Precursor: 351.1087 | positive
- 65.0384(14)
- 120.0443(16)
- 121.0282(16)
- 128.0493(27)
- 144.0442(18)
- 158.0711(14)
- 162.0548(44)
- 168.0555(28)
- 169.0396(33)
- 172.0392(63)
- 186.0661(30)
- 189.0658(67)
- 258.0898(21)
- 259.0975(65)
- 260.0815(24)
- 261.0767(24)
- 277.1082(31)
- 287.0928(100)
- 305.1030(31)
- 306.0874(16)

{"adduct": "[M+H]+", "candidate_formulas": "C18H14N4O4 (-0.2 ppm), C9H24FN4O3PS2 (+0.8 ppm), C8H20F2N6O3S2 (+2.2 ppm); 54 CHNOPSFCl formulas within 5 ppm", "formula": "C18H14N4O4", "neutral_losses": "CH2O2 (formic acid (or H2O + CO)) to 305.1030", "groups": "carboxylic acid; aniline nitrogen; benzene ring; pyrimidine", "smiles": "O=C(O)c1cccc(Nc2ccnc(Nc3ccccc3C(=O)O)n2)c1", "instrument": "Orbitrap ID-X", "collision_energy": "NCE 60%"}
